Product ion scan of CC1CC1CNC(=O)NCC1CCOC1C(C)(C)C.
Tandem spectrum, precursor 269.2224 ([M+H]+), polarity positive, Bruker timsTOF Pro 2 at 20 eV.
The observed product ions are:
peaks = [(85.0658,3,"C5H9O+"),(86.0978,8,"C5H12N+"),(97.1023,3,"C7H13+"),(123.1179,10,"C9H15+"),(129.1031,7,"C6H13N2O+"),(140.1442,5,"C9H18N+"),(141.1031,26,"C7H13N2O+"),(141.1280,5,"C9H17O+"),(158.1550,100,"C9H20NO+"),(184.1342,9,"C10H18NO2+"),(201.1603,5,"C10H21N2O2+"),(269.2238,65,"C15H29N2O2+")]
Collision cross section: 169.7
